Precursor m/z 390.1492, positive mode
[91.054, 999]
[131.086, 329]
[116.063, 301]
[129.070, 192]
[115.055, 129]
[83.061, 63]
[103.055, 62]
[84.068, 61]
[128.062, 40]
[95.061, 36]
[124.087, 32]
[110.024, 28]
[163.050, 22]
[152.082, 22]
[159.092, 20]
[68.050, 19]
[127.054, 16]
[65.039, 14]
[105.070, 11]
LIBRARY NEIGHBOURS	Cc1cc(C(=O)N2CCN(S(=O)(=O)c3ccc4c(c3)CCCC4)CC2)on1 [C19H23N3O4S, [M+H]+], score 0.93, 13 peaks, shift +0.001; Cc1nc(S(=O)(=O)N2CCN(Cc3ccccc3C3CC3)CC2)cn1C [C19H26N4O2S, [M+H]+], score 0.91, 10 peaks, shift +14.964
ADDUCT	[M+H]+
FORMULA	C19H23N3O4S
FRAGMENTS	131.086 C10H11+; 116.063 C9H8+; 91.054 C7H7+
DIAGNOSTIC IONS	91.054 = benzyl/tropylium
SMILES	Cc1cc(C(=O)N2CCN(S(=O)(=O)c3ccc4c(c3)CCCC4)CC2)no1
INSTRUMENT	Bruker timsTOF Pro 2
COLLISION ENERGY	60 eV
CCS	194.3
